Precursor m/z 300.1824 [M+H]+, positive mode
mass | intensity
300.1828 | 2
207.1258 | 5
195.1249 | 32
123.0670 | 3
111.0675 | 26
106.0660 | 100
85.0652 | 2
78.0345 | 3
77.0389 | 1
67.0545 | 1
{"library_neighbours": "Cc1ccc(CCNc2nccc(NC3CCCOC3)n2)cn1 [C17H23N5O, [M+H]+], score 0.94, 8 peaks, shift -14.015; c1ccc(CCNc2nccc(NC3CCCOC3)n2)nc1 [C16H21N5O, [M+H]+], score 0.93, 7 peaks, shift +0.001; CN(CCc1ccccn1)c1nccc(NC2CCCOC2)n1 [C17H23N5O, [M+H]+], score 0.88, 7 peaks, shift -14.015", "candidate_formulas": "C16H21N5O (+1.7 ppm), C13H22FN5O2 (-2.1 ppm), C15H26ClN3O (-4.4 ppm), C12H27ClFN3O2 (-8.2 ppm); 17 CHNOPSFCl formulas within 10 ppm", "formula": "C16H21N5O", "fragments": "207.1258 C10H15N4O+, 195.1249 C9H15N4O+, 123.0670 C5H7N4+, 111.0675 C4H7N4+, 106.0660 C7H8N+", "groups": "pyridine; pyrimidine", "smiles": "c1cncc(CCNc2nccc(NC3CCCOC3)n2)c1", "instrument": "Bruker timsTOF Pro 2", "collision_energy": "40 eV", "ccs": "173.7"}
